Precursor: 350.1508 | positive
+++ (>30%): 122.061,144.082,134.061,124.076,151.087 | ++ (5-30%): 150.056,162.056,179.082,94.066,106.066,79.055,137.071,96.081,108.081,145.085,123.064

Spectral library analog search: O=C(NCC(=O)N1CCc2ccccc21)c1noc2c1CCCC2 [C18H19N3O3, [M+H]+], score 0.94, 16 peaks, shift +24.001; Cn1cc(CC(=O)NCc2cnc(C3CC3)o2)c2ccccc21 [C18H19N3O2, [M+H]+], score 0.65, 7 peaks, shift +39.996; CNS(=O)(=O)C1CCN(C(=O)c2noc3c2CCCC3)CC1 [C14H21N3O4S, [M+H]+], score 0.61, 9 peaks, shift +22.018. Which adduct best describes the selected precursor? [M+H]+. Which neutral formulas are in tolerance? C20H19N3O3 (+2.5 ppm), C12H20F5N3O3 (+3.0 ppm), C15H25F2N3S2 (-6.5 ppm), C10H20ClF4N7 (+8.7 ppm); 65 CHNOPSFCl formulas within 10 ppm. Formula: C20H19N3O3. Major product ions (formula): 179.082 C9H11N2O2+, 162.056 C9H8NO2+, 151.087 C8H11N2O+, 150.056 C8H8NO2+, 144.082 C10H10N+, 134.061 C8H8NO+, 124.076 C7H10NO+, 122.061 C7H8NO+. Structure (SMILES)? O=C(CNC(=O)c1noc2c1CCCC2)Nc1cccc2ccccc12. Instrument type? Bruker timsTOF Pro 2. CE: 40 eV. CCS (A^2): 187.3.
